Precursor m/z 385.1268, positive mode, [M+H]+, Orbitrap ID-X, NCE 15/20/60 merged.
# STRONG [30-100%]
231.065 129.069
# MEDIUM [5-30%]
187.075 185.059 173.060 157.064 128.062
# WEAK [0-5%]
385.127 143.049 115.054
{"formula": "C21H20O7", "smiles": "COc1cc(C2c3cc4c(cc3CC3COC(=O)C32)OCO4)cc(OC)c1O", "name": "4'-Demethyldeoxypodophyllotoxin", "main_family": "Berberidaceae"}
